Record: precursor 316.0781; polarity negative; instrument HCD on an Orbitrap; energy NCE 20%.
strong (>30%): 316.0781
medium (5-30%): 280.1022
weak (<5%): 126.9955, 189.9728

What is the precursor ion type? [M-H]-. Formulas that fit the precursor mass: C14H20ClNO3S (+0.4 ppm), C13H12FN7S (-1.6 ppm), C14H18Cl2FN3 (-2.5 ppm); 30 CHNOPSFCl formulas within 5 ppm. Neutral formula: C14H20ClNO3S. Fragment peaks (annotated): 280.1022 C14H18NO3S-; 189.9728 C6H5ClNO2S-. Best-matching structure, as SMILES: O=S(=O)(NCC(O)C1CCCCC1)c1ccccc1Cl.
